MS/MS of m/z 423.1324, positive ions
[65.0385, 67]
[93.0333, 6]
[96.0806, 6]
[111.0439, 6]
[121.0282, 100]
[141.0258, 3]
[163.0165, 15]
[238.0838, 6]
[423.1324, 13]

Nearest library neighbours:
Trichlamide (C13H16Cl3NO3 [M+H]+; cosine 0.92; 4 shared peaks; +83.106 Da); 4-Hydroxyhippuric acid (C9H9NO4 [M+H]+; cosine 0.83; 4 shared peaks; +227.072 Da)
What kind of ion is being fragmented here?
[M+H]+
Anyone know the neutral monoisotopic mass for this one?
422.1254
Which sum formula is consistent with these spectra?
C21H18F4N2O3
Precursor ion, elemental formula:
C21H19F4N2O3+
Report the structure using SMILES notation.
O=C1NCC2(CCN(C(=O)C(F)(F)c3cc(F)cc(F)c3)CC2)Oc2ccccc21
Instrument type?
Orbitrap ID-X, MSn scans merged into one pseudo-MS2
Collision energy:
stepped or merged NCE 20/40/45/60
